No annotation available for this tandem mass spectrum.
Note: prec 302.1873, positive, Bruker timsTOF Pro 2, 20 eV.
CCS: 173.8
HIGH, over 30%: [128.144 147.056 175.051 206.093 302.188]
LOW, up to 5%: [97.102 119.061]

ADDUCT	[M+H]+
FORMULA	C17H23N3O2
SMILES	CC1CCC(N(C)C(=O)Cn2c(=O)[nH]c3ccccc32)CC1
